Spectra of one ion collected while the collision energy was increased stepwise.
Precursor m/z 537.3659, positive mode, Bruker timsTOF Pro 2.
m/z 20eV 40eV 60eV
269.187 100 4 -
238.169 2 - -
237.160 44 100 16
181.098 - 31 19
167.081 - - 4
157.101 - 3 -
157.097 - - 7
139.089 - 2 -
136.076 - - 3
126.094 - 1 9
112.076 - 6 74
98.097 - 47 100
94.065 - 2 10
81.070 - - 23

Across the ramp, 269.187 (C14H25N2O3+) is the base peak at the low end and 98.097 (C6H12N+) at the high end.
Adduct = [2M+H]+
Fragments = 269.187 C14H25N2O3+; 237.160 C13H21N2O2+; 181.098 C9H13N2O2+; 112.076 C6H10NO+; 98.097 C6H12N+; 81.070 C6H9+
Formula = C14H24N2O3
Smiles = COC(C1CC1)C(C)NC(=O)C1CCCCC(=O)N1
